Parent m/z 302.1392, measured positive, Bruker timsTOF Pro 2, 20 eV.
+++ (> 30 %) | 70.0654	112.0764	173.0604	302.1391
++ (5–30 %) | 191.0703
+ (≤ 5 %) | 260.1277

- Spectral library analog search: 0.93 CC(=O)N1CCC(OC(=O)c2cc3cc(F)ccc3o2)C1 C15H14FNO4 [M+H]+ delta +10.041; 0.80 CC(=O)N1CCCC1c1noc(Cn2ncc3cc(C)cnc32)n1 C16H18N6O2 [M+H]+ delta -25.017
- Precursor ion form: [M+H]+
- What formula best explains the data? C17H19NO4
- Give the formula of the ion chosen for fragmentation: C17H20NO4+
- Propose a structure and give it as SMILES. CC(=O)N1CCC(OC(=O)c2cc3cc(C)c(C)cc3o2)C1
- So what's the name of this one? 1-acetylpyrrolidin-3-yl 5,6-dimethyl-1-benzofuran-2-carboxylate
